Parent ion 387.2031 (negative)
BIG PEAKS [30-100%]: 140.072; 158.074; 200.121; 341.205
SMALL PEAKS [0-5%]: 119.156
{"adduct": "[M+HCOO]-", "neutral_mass": "342.2056", "formula": "C19H26N4O2", "fragments": "200.121 C12H14N3-; 158.074 C9H8N3-; 140.072 C7H10NO2-", "name": "1-[(1R,2R)-2-hydroxycyclohexyl]-3-[3-phenyl-1-(propan-2-yl)-1H-pyrazol-5-yl]urea", "smiles": "CC(C)n1nc(-c2ccccc2)cc1NC(=O)NC1CCCCC1O", "instrument": "Bruker timsTOF Pro 2", "collision_energy": "stepped 20/40/60 eV", "ccs": "270.8"}
